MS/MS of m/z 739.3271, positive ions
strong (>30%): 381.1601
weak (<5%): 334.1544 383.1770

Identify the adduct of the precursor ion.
[2M+Na]+
State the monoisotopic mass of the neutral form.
358.1693
Identify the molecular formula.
C20H23FN2O3
MS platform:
Bruker timsTOF Pro 2
Which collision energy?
40 eV
CCS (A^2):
260.3
